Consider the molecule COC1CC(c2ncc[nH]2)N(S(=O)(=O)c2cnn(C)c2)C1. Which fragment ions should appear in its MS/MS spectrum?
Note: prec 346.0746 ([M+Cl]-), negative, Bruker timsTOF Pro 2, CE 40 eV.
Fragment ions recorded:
DOMINANT (30-100%) at m/z 145.008 [C4H5N2O2S-],278.071 [C11H12N5O2S-].
INTERMEDIATE (5-30%) at m/z 81.046 [C4H5N2-],105.045 [C6H5N2-].
MINOR (0-5%) at m/z 160.020.
CCS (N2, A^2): 168.8
